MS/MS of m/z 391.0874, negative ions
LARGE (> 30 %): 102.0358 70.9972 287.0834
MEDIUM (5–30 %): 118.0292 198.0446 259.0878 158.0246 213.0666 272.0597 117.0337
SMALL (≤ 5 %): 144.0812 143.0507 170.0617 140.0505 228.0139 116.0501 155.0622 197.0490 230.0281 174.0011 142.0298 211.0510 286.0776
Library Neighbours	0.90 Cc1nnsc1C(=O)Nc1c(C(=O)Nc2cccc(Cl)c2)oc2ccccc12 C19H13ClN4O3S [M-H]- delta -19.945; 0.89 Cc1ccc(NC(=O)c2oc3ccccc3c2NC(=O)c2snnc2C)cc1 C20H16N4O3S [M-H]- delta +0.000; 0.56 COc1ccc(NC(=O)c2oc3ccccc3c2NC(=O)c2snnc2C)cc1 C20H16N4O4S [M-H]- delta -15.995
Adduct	[M-H]-
Candidate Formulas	C20H16N4O3S (+0.9 ppm), C12H27Cl2N4O2PS (-5.8 ppm), C23H18FO3P (-7.9 ppm); 184 CHNOPSFCl formulas within 10 ppm
Formula	C20H16N4O3S
Fragments	158.0246 C9H4NO2-; 118.0292 C7H4NO-; 117.0337 C8H5O-; 102.0358 C7H4N-
Rdbe	15
Smiles	Cc1cccc(NC(=O)c2oc3ccccc3c2NC(=O)c2snnc2C)c1
Name	4-methyl-N-{2-[(3-methylphenyl)carbamoyl]-1-benzofuran-3-yl}-1,2,3-thiadiazole-5-carboxamide
Instrument	Bruker timsTOF Pro 2
Collision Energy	60 eV
Ccs	192.9
